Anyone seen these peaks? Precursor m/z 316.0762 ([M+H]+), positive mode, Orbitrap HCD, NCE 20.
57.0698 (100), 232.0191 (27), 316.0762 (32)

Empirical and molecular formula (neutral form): C14H18ClNO3S
Major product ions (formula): 232.0191 C9H11ClNO2S+; 57.0698 C4H9+
Elucidated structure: c1cc(S(=O)(=O)C2CN(C(=O)C(C)(C)C)C2)ccc1Cl
